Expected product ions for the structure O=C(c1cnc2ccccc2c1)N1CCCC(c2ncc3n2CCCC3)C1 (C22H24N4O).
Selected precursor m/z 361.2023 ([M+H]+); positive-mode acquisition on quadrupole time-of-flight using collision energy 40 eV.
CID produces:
128.050 28
149.108 3
156.045 100
158.061 3
189.139 17
204.150 10
361.203 73
